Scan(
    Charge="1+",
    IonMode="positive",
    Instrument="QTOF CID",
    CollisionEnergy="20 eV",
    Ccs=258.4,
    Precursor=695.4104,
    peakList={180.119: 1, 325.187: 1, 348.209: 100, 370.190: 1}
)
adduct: [2M+H]+
formula: C19H26FN3O2
